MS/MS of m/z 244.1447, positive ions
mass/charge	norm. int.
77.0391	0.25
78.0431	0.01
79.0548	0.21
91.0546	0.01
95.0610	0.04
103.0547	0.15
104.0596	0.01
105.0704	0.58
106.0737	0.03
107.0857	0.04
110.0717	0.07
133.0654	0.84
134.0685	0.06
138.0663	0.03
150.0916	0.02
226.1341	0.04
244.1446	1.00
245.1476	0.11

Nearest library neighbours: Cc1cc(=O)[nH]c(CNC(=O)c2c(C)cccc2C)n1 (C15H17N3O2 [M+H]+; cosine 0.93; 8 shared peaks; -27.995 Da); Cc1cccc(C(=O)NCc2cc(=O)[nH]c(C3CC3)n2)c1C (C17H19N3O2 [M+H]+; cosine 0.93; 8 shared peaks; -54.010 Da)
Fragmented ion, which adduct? [M+H]+
Possible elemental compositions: C6H19ClFN7 (-0.1 ppm), C14H17N3O (+1.1 ppm), C9H17F4N3 (+6.4 ppm), C13H22ClNO (-6.5 ppm), C8H19F2N3O3 (-8.3 ppm); 8 CHNOPSFCl formulas within 10 ppm
Proposed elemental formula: C14H17N3O
Major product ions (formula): 226.1341 C14H16N3+; 133.0654 C9H9O+; 110.0717 C5H8N3+; 107.0857 C8H11+; 105.0704 C8H9+; 103.0547 C8H7+; 95.0610 C5H7N2+; 77.0391 C6H5+
Characteristic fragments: 77.0391 = phenyl
Top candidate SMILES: Cc1ccc(C(=O)Nc2c(C)n[nH]c2C)cc1C
Record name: N-(3,5-dimethyl-1H-pyrazol-4-yl)-3,4-dimethylbenzamide
MS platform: Bruker timsTOF Pro 2
Energy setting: stepped 20/40/60 eV
Collision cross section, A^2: 168.4
